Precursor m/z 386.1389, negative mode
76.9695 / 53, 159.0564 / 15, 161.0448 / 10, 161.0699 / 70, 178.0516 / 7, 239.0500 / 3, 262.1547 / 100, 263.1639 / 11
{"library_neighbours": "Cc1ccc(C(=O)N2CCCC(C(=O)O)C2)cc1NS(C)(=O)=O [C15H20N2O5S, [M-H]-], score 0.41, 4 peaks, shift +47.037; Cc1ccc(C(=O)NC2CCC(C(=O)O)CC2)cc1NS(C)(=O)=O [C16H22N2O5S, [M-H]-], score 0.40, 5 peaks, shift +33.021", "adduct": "[M+HCOO]-", "formula": "C15H23N3O4S", "fragments": "262.1547 C14H20N3O2-, 159.0564 C9H7N2O-, 76.9695 CHO2S-", "smiles": "CN(c1cccc(CNC(=O)NC2(C)CCOC2)c1)S(C)(=O)=O", "instrument": "Bruker timsTOF Pro 2", "collision_energy": "40 eV", "ccs": "199.1"}
